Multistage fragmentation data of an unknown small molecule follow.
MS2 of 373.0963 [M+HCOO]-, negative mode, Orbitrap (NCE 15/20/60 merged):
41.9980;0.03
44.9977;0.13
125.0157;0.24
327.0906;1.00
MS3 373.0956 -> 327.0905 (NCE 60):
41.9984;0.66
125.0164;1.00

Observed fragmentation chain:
C19H18ClN2O4- -(CH2O2)-> C18H16ClN2O2-
1. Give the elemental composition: C18H17ClN2O2
2. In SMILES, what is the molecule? O=C(Cc1ccc(Cl)cc1)NC1CC(=O)N(c2ccccc2)C1
